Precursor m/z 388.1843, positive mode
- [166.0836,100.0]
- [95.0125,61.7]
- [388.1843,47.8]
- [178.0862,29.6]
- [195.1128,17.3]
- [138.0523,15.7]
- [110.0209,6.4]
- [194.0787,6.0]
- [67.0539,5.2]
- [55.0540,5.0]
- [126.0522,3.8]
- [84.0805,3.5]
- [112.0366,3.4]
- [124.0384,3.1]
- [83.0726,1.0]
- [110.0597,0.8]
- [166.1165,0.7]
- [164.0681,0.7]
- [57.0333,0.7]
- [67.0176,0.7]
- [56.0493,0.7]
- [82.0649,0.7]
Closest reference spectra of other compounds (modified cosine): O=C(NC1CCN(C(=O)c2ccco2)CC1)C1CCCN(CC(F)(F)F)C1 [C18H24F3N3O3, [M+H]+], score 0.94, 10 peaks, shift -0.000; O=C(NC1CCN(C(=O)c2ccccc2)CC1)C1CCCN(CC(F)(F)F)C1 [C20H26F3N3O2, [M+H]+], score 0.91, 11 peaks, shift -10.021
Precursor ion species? [M+H]+
Mass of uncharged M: 387.1770
What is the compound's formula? C18H24F3N3O3
What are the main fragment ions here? 195.1128 C10H15N2O2+, 194.0787 C8H11F3NO+, 178.0862 C10H12NO2+, 166.0836 C7H11F3N+, 138.0523 C5H7F3N+, 110.0209 C3H3F3N+, 95.0125 C5H3O2+, 67.0539 C5H7+
Structure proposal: O=C(NC1CCN(C(=O)c2ccoc2)CC1)C1CCCN(CC(F)(F)F)C1
Instrument: Orbitrap ID-X
Which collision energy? NCE 20/45/60 merged
